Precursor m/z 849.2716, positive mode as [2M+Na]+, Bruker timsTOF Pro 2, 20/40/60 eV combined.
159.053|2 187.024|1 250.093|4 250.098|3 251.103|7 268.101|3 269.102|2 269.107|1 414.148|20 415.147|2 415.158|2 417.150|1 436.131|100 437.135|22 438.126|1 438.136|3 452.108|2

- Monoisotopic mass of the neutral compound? 413.1409
- Assigned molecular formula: C21H23N3O4S
- Suggested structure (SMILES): CCOc1ccc(S(=O)(=O)N2CCCCC2c2nc(-c3ccccc3)no2)cc1
